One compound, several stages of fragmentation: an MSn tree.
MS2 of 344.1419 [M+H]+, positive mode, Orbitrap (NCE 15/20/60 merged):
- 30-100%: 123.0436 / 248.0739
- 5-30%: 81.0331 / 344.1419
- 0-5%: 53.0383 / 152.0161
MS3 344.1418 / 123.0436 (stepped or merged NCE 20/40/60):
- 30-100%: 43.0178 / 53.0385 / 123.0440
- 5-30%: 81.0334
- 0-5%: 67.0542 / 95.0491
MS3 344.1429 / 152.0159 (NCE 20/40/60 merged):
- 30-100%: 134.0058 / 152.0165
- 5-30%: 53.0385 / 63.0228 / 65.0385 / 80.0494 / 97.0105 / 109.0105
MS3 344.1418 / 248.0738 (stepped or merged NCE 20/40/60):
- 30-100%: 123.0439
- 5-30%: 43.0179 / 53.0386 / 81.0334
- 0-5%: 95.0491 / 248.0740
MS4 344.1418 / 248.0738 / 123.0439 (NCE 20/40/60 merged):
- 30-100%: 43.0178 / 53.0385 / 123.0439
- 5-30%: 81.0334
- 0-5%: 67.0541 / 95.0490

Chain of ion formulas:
C18H22N3O2S+, minus C11H15N3S gives C7H7O2+
C18H22N3O2S+, minus C11H16N2O gives C7H6NOS+
C18H22N3O2S+, minus C5H8N2 gives C13H14NO2S+, minus C6H7NS gives C7H7O2+
Suggest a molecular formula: C18H21N3O2S. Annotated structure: Cc1cc(C)n(C(CNC(=O)c2cc(C)oc2C)c2cccs2)n1.
